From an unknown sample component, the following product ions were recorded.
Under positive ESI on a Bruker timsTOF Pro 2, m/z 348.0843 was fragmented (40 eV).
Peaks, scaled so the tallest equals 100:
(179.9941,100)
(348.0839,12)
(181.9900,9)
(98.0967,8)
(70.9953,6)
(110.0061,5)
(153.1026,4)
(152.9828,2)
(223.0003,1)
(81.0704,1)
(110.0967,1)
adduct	[M+H]+
neutral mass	347.0762
precursor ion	C16H18N3O2S2+
fragments	179.9941 C8H6NS2+; 153.1026 C8H13N2O+; 98.0967 C6H12N+
formula	C16H17N3O2S2
rdbe	10
groups	imide; urea; thiophene; thiazole
smiles	O=C1NC2(CCCCC2)C(=O)N1Cc1csc(-c2ccsc2)n1
